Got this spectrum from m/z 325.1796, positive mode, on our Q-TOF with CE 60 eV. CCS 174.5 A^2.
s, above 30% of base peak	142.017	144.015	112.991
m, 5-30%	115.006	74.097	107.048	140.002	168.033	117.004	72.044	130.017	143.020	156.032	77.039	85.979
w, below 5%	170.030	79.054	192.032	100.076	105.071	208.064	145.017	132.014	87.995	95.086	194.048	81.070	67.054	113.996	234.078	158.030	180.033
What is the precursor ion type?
[M+H]+
Exact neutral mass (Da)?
324.1717
Calculated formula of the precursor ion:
C16H26ClN4O+
Which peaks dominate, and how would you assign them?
142.017 C5H5ClN3+, 115.006 C4H4ClN2+, 112.991 C4H2ClN2+, 107.048 C7H7O+, 74.097 C4H12N+
Fragment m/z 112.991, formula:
C4H2ClN2+
Q: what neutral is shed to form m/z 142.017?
C11H21NO
Anyone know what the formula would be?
C16H25ClN4O
Double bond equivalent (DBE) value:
6
What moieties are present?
amide; aniline nitrogen; piperidine; pyrimidine; aryl chloride
Best-matching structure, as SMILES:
CCN(CC)C(=O)CCC1CCN(c2ncc(Cl)cn2)CC1
